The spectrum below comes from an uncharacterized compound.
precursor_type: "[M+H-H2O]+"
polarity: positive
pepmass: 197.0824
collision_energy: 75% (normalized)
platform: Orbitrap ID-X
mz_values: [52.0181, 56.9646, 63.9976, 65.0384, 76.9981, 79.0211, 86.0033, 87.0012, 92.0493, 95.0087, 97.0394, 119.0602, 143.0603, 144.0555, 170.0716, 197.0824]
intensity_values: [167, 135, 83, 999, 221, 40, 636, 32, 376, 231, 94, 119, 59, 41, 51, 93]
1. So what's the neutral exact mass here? 214.0855
2. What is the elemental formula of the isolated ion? C11H9N4+
3. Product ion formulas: 170.0716 C10H8N3+; 119.0602 C7H7N2+; 92.0493 C6H6N+
4. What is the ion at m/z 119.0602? C7H7N2+
5. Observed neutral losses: CHN (hydrogen cyanide) to 170.0716
6. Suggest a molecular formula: C11H10N4O
7. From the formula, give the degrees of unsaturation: 9
8. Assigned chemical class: Benzenoids > Benzene and substituted derivatives > Anilides
9. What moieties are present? amide; aniline nitrogen; benzene ring
10. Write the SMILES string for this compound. Nc1ccccc1NC(=O)c1cnccn1
11. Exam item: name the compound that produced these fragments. BG45
